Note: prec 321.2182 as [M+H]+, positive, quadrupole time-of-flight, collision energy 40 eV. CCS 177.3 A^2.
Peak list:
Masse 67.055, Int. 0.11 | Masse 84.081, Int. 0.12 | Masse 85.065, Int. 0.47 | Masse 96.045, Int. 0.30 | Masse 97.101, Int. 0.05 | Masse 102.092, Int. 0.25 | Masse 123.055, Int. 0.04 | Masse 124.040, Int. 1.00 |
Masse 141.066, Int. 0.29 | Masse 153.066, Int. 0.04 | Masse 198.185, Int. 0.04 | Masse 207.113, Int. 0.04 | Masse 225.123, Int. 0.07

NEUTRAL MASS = 320.2100
PRECURSOR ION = C18H29N2O3+
FRAGMENTS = 225.123 C11H17N2O3+, 141.066 C6H9N2O2+, 124.040 C6H6NO2+, 102.092 C5H12NO+, 96.045 C5H6NO+, 85.065 C5H9O+, 84.081 C5H10N+, 67.055 C5H7+
FORMULA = C18H28N2O3
RDBE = 6
GROUPS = amide
SMILES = Cc1cc(CC(=O)N(CC2CCCO2)C2CCC(C)CC2)no1
NAME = 2-(5-methyl-1,2-oxazol-3-yl)-N-(4-methylcyclohexyl)-N-[(oxolan-2-yl)methyl]acetamide
